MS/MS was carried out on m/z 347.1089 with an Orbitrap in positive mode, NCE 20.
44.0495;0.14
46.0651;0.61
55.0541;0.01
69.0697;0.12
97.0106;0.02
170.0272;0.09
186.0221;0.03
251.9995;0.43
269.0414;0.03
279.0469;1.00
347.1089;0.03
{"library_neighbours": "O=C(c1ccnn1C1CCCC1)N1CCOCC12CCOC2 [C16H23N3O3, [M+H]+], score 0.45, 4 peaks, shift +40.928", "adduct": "[M+H]+", "formula": "C14H22N2O4S2", "smiles": "CN(C)S(=O)(=O)c1cc(S(C)(=O)=O)ccc1NCC1CCC1"}
